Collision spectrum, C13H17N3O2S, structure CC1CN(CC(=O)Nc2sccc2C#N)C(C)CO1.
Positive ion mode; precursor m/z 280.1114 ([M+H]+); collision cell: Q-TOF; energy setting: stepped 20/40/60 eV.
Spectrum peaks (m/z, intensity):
70.0654|18
98.0968|2
110.0970|6
128.1075|100
165.0488|4
222.0702|11
280.1119|80
CCS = 162.7
